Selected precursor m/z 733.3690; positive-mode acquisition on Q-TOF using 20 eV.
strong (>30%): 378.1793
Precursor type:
[2M+Na]+
Formula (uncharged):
C20H25N3O3
